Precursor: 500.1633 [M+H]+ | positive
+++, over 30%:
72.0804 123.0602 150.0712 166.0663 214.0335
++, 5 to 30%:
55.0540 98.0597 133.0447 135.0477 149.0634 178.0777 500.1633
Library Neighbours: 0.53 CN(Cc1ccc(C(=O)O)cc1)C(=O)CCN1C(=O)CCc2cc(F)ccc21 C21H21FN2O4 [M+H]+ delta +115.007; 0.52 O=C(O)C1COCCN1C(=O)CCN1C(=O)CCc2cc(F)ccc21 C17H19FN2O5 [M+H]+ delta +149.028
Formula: C23H25F4N3O3S
Fragments: 214.0335 C9H9FNO2S+, 150.0712 C9H9FN+, 133.0447 C9H6F+, 123.0602 C8H8F+, 98.0597 C5H8NO+, 72.0804 C4H10N+, 55.0540 C4H7+
Smiles: O=C(C(Cc1cccc(C(F)(F)F)c1)NS(=O)(=O)c1cc(F)c2c(c1)CCNC2)N1CCCC1
Name: PFI-2
Instrument: Orbitrap ID-X
Collision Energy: merged NCE 20/30/60
